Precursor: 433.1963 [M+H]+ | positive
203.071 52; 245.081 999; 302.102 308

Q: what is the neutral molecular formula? C22H28N2O7
What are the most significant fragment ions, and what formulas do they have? 302.102 C16H16NO5+, 245.081 C14H13O4+, 203.071 C12H11O3+
What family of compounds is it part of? Organic acids and derivatives > Carboxylic acids and derivatives
Functional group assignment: carboxylic acid, amide, phenol, benzene ring
Annotated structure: c1(C)c(CCC(=O)NCC(=O)NC(CC(C)C)C(=O)O)c(=O)oc2c(C)c(O)ccc12
Name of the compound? EiM07-28458
Which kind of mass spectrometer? Orbitrap ID-X
CE: NCE 20%
